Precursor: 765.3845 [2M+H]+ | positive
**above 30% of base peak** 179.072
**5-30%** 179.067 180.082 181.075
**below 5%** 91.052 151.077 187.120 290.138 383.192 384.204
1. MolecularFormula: C22H26N2O4
2. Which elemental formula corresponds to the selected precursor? C44H53N4O8+
3. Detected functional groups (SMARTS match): amide, methoxy, benzene ring, piperidine
4. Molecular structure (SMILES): COc1cc(C(=O)N2CCC(C(=O)Nc3ccccc3)CC2)cc(OC)c1C
5. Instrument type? Bruker timsTOF Pro 2
6. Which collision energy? 60 eV
7. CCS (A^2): 287.7
